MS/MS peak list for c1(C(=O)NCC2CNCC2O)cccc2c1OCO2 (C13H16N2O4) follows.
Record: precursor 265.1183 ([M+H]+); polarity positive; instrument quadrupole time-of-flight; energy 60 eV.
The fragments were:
MZ	intensity	assignment
77.038	0.03	C6H5+
80.050	0.02	C5H6N+
82.065	0.06	C5H8N+
91.018	0.05	C6H3O+
93.034	0.06	C6H5O+
119.014	0.03	C7H3O2+
121.029	0.17	C7H5O2+
149.024	1.00	C8H5O3+
